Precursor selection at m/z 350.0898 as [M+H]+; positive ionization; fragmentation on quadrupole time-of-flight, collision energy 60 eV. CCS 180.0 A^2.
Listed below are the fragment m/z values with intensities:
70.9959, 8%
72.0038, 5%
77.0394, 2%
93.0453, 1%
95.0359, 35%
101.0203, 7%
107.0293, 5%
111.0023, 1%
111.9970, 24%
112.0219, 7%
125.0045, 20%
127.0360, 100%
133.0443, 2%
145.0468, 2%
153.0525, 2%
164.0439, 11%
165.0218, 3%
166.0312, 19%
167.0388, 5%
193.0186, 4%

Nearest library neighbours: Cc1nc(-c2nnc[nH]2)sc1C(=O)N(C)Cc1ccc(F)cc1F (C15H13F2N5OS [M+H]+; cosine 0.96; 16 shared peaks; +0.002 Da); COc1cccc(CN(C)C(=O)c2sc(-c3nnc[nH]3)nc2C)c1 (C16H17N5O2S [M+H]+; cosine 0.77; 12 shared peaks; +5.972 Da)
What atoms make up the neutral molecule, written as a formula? C15H13F2N5OS
Precursor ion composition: C15H14F2N5OS+
What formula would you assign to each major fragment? 193.0186 C7H5N4OS+, 167.0388 C6H7N4S+, 127.0360 C7H5F2+, 107.0293 C7H4F+
What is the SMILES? c1cc(CN(C)C(=O)c2sc(-c3nnc[nH]3)nc2C)cc(F)c1F
Can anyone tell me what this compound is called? N-[(3,4-difluorophenyl)methyl]-N,4-dimethyl-2-(4H-1,2,4-triazol-3-yl)-1,3-thiazole-5-carboxamide
